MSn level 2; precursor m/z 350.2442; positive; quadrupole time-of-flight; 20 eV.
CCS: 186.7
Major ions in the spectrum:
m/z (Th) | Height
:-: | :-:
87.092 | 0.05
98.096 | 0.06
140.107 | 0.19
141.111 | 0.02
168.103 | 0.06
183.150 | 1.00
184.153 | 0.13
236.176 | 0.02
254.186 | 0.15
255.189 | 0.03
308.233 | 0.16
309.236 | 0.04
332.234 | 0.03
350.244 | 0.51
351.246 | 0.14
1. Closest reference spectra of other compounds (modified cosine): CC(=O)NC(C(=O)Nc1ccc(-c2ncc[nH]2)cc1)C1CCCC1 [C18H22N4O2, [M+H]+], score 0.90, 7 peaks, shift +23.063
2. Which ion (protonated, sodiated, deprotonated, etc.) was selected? [M+H]+
3. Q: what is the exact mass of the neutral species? 349.2365
4. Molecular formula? C19H31N3O3
5. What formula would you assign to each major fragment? 308.233 C17H30N3O2+; 254.186 C13H24N3O2+; 183.150 C10H19N2O+; 168.103 C9H14NO2+; 140.107 C8H14NO+; 98.096 C6H12N+; 87.092 C4H11N2+
6. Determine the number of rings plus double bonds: 6
7. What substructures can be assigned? amide; pyrrolidine
8. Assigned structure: CC(=O)NC(CC1CCC1)C(=O)NC1CCN(C(=O)CC2CCC2)C1
